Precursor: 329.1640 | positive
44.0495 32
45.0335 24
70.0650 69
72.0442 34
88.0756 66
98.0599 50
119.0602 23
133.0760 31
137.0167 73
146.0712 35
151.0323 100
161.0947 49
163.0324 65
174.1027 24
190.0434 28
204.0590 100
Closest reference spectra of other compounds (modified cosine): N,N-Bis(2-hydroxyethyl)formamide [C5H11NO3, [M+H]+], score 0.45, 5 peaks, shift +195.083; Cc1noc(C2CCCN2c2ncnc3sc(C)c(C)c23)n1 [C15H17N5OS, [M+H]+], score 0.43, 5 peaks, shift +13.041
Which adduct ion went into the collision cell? [M+H]+
Formulas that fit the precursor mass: C14H24N4O3S (-0.6 ppm), C15H30Cl2O3 (-1.5 ppm), C11H25FN4O4S (-4.1 ppm); 21 CHNOPSFCl formulas within 5 ppm
Which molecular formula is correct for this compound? C14H24N4O3S
What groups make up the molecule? alcohol; tertiary amine; sulfonamide; pyridine; piperazine
Proposed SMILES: CC(C)NS(=O)(=O)c1cnccc1N1CCN(CCO)CC1
Name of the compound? 4-[4-(2-hydroxyethyl)-1-piperazinyl]-N-isopropyl-3-pyridinesulfonamide
MS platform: Orbitrap ID-X
Energy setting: NCE 60%
